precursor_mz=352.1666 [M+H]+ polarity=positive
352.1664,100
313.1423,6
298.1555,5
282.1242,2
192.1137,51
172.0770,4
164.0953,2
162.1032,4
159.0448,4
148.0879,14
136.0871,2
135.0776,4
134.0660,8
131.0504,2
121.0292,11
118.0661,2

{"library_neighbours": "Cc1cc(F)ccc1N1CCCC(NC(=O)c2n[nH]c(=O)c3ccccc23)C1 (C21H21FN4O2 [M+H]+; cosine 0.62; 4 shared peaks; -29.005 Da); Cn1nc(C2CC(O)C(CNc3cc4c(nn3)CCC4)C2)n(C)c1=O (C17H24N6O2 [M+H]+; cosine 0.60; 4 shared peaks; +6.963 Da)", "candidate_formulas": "C15H24F3N3OS (+0.3 ppm), C20H21N3O3 (+2.9 ppm), C13H18FN9O2 (+7.3 ppm), C13H26FN5OS2 (+8.7 ppm); 52 CHNOPSFCl formulas within 10 ppm", "formula": "C20H21N3O3", "fragments": "313.1423 C17H19N3O3+, 298.1555 C17H20N3O2+, 192.1137 C10H14N3O+, 172.0770 C11H10NO+, 162.1032 C9H12N3+, 159.0448 C10H7O2+, 148.0879 C8H10N3+, 121.0292 C7H5O2+", "smiles": "C#CCOc1ccc(C(=O)N(C)c2ccc(N3CCOCC3)nc2)cc1", "instrument": "Bruker timsTOF Pro 2", "collision_energy": "20/40/60 eV combined", "ccs": "196.3"}
